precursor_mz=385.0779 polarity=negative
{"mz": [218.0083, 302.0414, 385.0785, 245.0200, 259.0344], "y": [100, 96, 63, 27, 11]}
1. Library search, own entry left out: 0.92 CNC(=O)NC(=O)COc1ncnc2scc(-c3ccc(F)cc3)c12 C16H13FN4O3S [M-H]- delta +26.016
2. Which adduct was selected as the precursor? [M-H]-
3. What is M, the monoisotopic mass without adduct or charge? 386.0849
4. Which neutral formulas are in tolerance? C18H15FN4O3S (+0.7 ppm), C21H20ClO3P (+3.4 ppm), C18H18N4O2S2 (-5.0 ppm); 187 CHNOPSFCl formulas within 10 ppm
5. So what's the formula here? C18H15FN4O3S
6. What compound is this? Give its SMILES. C=CCNC(=O)NC(=O)COc1ncnc2scc(-c3ccc(F)cc3)c12
7. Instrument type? Bruker timsTOF Pro 2
8. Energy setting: 20 eV
9. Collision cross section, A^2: 196.6
